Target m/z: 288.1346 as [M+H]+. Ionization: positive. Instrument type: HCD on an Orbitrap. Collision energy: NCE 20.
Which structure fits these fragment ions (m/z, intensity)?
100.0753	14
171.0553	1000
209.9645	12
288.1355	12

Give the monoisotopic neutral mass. 287.1270. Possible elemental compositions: C15H17N3O3 (+1.2 ppm), C10H18ClN7O (+4.1 ppm), C9H18N7O2P (+4.8 ppm); 14 CHNOPSFCl formulas within 5 ppm. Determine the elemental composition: C15H17N3O3. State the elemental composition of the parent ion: C15H18N3O3+. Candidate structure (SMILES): O=C(O)CCCCNC(=O)c1ccc(-c2ccn[nH]2)cc1. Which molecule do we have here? 5-(4-(1h-pyrazol-5-yl)benzamido)pentanoic acid.
